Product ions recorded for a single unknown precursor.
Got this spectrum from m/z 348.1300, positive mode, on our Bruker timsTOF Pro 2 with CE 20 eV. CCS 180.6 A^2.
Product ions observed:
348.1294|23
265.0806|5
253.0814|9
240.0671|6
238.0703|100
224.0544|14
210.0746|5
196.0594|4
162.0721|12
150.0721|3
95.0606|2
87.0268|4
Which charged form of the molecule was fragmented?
[M+H]+
Composition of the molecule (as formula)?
C16H18FN5OS
Predicted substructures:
lactam; thioether; benzene ring; aryl fluoride
What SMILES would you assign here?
O=C1C(SCc2nnnn2C2CC2)CCCN1c1cccc(F)c1
